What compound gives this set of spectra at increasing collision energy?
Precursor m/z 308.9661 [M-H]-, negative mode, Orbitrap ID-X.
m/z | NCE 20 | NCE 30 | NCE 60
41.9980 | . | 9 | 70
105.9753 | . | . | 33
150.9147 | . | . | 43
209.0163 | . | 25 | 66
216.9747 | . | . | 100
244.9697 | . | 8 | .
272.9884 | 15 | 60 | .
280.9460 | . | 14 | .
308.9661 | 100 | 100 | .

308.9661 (C13H7Cl2N2OS-) is most intense at low collision energy but is overtaken by 216.9747 (C11H4ClNS-) at high collision energy.
Which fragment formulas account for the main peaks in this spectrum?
280.9460 C12H5Cl2NOS-, 272.9884 C13H6ClN2OS-, 216.9747 C11H4ClNS-, 209.0163 C12H5N2S-, 105.9753 C5NS-, 41.9980 CNO-
Molecular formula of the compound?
C13H8Cl2N2OS
Proposed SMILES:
O=C1CN=C(c2ccccc2Cl)c2cc(Cl)sc2N1
